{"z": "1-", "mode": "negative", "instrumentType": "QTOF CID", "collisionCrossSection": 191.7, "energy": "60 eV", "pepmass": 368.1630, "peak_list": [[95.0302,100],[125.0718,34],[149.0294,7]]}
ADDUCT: [M+HCOO]-
CANDIDATE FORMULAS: C16H22FN3O3 (+0.9 ppm), C18H26ClNO2 (-1.3 ppm), C15H27ClFNO3 (-4.8 ppm), C24H21N (-8.1 ppm); 27 CHNOPSFCl formulas within 10 ppm
FORMULA: C16H22FN3O3
FRAGMENTS: 149.0294 C8H4FNO-, 125.0718 C6H9N2O-, 95.0302 C6H4F-
RDBE: 7
SMILES: COC(=O)N1CCCC(NC(=O)NC(C)c2ccc(F)cc2)C1
